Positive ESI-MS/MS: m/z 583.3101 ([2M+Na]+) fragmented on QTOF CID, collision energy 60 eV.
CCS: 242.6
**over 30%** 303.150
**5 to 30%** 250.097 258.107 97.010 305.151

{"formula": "C15H24N2OS", "fragments": "303.150 C15H24N2NaOS+, 97.010 C5H5S+", "smiles": "CC(C)NC(=O)CNC(c1cccs1)C1CCCC1", "name": "2-{[cyclopentyl(thiophen-2-yl)methyl]amino}-N-(propan-2-yl)acetamide"}
